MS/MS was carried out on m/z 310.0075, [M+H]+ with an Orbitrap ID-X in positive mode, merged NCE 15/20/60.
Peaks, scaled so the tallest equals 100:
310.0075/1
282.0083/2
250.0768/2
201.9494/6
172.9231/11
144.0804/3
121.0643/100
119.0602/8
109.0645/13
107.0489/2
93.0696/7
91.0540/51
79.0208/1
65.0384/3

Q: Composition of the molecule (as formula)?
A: C13H12BrNO3
Q: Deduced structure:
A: COc1ccccc1CNC(=O)c1ccc(Br)o1
